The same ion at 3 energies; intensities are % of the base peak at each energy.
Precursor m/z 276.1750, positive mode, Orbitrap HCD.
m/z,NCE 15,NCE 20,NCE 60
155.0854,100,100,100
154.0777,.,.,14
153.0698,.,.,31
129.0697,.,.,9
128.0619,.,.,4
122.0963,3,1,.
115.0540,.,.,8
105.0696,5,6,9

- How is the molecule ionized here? [M+H]+
- List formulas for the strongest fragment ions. 155.0854 C12H11+; 154.0777 C12H10+; 153.0698 C12H9+
- So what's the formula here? C20H21N
- Elucidated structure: CC(NC(C)c1cccc2ccccc12)c1ccccc1
